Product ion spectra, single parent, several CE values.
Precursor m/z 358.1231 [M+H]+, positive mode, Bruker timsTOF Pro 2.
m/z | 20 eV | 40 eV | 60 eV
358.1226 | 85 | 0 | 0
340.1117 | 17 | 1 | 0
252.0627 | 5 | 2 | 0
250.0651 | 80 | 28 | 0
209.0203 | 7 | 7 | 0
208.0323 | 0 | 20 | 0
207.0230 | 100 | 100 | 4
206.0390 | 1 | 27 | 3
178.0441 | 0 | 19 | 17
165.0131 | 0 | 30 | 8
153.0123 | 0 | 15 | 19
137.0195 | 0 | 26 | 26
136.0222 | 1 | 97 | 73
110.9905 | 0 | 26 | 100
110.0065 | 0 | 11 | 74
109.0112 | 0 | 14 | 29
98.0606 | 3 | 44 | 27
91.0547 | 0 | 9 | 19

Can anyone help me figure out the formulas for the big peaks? 340.1117 C18H18N3O2S+, 250.0651 C11H12N3O2S+, 206.0390 C9H8N3OS+, 178.0441 C8H8N3S+, 165.0131 C7H5N2OS+, 153.0123 C6H5N2OS+, 98.0606 C5H8NO+, 91.0547 C7H7+. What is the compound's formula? C18H19N3O3S. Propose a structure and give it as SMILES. Cc1ccccc1OCCNC(=O)CCc1nnc(-c2ccsc2)o1.
